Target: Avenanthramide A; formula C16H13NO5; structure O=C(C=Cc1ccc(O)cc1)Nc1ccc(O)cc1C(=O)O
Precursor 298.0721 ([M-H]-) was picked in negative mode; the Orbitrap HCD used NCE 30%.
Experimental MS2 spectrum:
119.0503(7) [C8H7O-];134.0249(33) [C7H4NO2-];145.0296(9) [C9H5O2-];160.0405(41) [C9H6NO2-];212.0714(9);226.0869(22) [C14H12NO2-];236.0710(11) [C15H10NO2-];254.0814(100) [C15H12NO3-]
